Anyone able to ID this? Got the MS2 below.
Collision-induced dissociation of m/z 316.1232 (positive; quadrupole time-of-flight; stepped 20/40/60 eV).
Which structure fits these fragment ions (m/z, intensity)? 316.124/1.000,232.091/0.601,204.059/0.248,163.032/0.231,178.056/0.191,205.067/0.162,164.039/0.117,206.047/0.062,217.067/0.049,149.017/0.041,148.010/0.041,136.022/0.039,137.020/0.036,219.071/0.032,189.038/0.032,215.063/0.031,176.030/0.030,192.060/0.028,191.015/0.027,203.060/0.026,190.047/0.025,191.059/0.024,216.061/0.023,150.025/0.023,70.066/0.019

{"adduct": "[M+H]+", "formula": "C15H17N5OS", "smiles": "CCc1cc2c(N3CCCC3c3nc(C)no3)ncnc2s1"}
